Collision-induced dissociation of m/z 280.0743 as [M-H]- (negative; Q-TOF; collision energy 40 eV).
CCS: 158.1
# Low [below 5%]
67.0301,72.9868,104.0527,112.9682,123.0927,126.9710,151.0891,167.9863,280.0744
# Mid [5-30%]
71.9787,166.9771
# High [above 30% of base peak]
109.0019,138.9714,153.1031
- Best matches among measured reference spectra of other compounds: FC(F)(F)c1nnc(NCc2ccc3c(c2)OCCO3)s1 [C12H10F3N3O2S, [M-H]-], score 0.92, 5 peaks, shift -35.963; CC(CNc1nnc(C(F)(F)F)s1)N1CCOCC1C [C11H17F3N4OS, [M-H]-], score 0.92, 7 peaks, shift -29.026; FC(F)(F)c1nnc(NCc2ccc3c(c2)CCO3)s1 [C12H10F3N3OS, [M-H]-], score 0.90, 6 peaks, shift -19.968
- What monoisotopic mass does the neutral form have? 281.0810
- Which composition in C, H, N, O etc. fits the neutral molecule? C10H14F3N3OS
- Which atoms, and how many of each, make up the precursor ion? C10H13F3N3OS-
- Translate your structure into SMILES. CC(CC1CCCO1)Nc1nnc(C(F)(F)F)s1
